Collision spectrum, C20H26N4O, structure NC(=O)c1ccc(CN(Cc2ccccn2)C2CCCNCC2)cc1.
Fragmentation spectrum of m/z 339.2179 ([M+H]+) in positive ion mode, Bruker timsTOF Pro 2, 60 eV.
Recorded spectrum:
77.0388 / 19 C6H5+
91.0544 / 9 C7H7+
98.0965 / 100 C6H12N+
105.0334 / 11 C7H5O+
106.0652 / 14 C7H8N+
122.0718 / 8
148.0875 / 8
149.0600 / 31
Collision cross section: 181.5
